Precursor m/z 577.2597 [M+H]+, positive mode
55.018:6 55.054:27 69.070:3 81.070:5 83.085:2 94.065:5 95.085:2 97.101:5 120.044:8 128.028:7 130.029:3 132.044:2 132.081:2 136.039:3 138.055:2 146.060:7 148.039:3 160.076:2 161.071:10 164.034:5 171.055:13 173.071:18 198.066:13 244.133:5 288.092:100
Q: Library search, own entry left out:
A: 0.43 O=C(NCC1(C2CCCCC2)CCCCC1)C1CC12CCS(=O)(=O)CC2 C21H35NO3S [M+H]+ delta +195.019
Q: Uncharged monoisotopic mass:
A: 576.2519
Q: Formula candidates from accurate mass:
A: C22H38ClFN10O3S (+0.5 ppm), C30H36N6O4S (+1.0 ppm), C25H40N2O13 (-1.1 ppm), C24H39Cl2F5N6 (-1.6 ppm), C25H42FN4O6PS (-3.9 ppm); 244 CHNOPSFCl formulas within 5 ppm
Q: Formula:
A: C30H36N6O4S
Q: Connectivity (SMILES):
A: CCOC(=O)c1cccc(NC(=O)CCCCCCCSc2nnc(Cc3nn(C)c(=O)c4ccccc34)n2C)c1
Q: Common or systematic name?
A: IL-15-IN-1
Q: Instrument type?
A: Orbitrap ID-X
Q: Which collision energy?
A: NCE 60%
